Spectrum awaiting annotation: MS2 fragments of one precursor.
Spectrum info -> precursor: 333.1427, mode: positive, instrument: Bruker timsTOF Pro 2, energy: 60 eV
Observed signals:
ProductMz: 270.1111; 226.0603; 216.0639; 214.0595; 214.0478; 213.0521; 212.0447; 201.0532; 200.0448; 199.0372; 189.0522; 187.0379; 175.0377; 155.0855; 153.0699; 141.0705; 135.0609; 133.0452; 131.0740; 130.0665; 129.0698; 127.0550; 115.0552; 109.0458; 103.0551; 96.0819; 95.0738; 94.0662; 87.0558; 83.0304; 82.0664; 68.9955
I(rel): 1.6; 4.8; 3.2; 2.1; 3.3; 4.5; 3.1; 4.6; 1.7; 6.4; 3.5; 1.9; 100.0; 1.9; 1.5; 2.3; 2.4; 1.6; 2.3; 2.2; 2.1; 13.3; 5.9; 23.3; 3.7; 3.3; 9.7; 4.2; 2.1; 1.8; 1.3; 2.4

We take [M+H]+, so the intact neutral weighs 333.1427 - 1.0073 = 332.1354 Da.
Accurate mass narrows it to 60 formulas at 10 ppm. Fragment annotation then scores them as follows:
C10H17FN8O4 -0.8 ppm, 95%
C15H19F3N2O3 +1.9 ppm, 98%
C13H16N8O3 +2.7 ppm, 89%
C11H18F2N8S +3.3 ppm, 95%
Although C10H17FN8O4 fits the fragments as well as C15H19F3N2O3 does, the formula is C15H19F3N2O3 (+1.9 ppm, RDBE 6).
Working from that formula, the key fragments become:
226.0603 C12H9F3O+, loss of C3H11N2O2
213.0521 C11H8F3O+, loss of C4H12N2O2
201.0532 C10H8F3O+, loss of C5H12N2O2
199.0372 C10H6F3O+, loss of C5H14N2O2
189.0522 C9H8F3O+, loss of C6H12N2O2
175.0377 C8H6F3O+, loss of C7H14N2O2
95.0738 C6H9N+, loss of C9H11F3NO3
Substructure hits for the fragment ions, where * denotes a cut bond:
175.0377 *Cc1ccc(OC(F)(F)F)cc1
It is 2-(4-hydroxy-4-{[4-(trifluoromethoxy)phenyl]methyl}piperidin-1-yl)acetamide, C15H19F3N2O3; SMILES string NC(=O)CN1CCC(O)(Cc2ccc(OC(F)(F)F)cc2)CC1.
